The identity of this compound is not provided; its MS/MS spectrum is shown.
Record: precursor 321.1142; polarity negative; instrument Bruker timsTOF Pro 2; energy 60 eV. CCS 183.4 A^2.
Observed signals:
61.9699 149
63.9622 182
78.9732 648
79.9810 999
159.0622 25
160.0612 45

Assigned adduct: [M-H]-. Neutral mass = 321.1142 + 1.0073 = 322.1215 Da.
Taking C13H18N6O2S from the 56 candidates at 10 ppm (+0.9 ppm error, RDBE 8).
Top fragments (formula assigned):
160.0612 C7H6N5-, loss of C6H11NO2S
79.9810 H2NO2S-, loss of C13H15N5
78.9732 HNO2S-, loss of C13H16N5
63.9622 O2S-, loss of C13H17N6
61.9699 NOS-, loss of C13H17N5O
Cleavage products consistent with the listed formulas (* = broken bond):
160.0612 *N(*)c1cncc(-n2cccn2)n1
79.9810 *S(N)(=O)=O
78.9732 *S(N)(=O)=O
Output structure NS(=O)(=O)CC1CCN(c2cncc(-n3cccn3)n2)CC1, formula C13H18N6O2S.
